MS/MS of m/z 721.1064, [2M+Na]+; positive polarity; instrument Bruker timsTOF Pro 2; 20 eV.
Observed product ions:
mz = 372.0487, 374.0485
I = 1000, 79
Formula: C17H13F2NO3S
Precursor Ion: C34H26F4N2NaO6S2+
